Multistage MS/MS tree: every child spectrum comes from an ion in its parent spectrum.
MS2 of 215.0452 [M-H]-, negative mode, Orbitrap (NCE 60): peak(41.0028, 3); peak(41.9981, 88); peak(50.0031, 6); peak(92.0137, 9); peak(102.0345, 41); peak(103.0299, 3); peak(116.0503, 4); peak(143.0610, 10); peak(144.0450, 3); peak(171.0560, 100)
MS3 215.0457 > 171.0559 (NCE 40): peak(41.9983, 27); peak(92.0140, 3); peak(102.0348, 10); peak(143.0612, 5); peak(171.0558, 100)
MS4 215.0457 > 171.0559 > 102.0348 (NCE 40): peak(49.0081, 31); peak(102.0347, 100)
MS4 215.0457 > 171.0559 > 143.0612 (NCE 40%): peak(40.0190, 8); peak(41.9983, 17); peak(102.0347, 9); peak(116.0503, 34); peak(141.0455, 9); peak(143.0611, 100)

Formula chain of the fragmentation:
C11H7N2O3- -(CO2)-> C10H7N2O- -(CO)-> C9H7N2-
1. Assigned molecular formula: C11H8N2O3
2. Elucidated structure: O=C(O)c1ccc(-c2cccnc2)[nH]c1=O
